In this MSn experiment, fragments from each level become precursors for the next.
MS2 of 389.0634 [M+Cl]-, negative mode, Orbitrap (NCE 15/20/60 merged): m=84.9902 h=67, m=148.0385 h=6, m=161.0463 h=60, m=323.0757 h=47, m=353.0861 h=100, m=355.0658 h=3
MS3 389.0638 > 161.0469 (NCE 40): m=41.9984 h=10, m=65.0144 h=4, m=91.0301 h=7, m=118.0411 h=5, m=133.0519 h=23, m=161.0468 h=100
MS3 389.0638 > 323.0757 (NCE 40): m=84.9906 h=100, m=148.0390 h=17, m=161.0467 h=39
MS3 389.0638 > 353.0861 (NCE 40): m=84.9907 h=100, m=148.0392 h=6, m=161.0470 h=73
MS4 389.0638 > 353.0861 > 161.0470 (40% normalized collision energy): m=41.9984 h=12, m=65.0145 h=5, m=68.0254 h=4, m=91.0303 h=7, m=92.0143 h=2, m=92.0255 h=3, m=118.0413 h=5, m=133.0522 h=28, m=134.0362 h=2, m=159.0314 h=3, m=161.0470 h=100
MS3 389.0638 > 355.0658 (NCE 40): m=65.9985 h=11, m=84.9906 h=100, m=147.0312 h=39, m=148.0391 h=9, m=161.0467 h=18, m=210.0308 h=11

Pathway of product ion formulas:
C15H13ClF3N4O3- -(C8H8ClF3O2)-> C7H5N4O-
C15H13ClF3N4O3- -(CH3ClO)-> C14H10F3N4O2-
C15H13ClF3N4O3- -(ClH)-> C15H12F3N4O3- -(C8H7F3O2)-> C7H5N4O-
Which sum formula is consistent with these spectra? C15H13F3N4O3. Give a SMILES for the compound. Cc1noc2ncnc(NC(CO)c3ccccc3OC(F)(F)F)c12.
